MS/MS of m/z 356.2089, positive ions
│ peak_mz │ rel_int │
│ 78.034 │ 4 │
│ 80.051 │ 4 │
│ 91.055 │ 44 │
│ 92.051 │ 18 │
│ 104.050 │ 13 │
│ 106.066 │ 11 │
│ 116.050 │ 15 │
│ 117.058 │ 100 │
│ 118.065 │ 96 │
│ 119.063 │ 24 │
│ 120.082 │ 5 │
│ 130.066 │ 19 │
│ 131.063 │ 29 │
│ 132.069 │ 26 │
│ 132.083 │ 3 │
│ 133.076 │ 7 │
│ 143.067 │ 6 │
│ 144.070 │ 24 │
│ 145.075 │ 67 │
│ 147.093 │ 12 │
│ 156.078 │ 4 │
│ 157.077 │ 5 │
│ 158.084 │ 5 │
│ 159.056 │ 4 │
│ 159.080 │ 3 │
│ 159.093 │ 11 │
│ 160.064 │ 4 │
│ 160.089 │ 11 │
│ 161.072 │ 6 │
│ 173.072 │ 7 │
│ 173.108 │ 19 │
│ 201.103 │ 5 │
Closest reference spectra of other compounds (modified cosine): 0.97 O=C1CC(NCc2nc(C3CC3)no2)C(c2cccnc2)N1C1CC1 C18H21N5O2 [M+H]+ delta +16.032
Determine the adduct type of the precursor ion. [M+H]+
Best-fit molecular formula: C19H25N5O2
Structure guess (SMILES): CC(C)(C)c1noc(CNC2CC(=O)N(C3CC3)C2c2cccnc2)n1
Name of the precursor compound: (4R,5S)-4-{[(3-tert-butyl-1,2,4-oxadiazol-5-yl)methyl]amino}-1-cyclopropyl-5-(pyridin-3-yl)pyrrolidin-2-one
Instrument: Bruker timsTOF Pro 2
CE: 60 eV
Collision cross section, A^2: 189.3
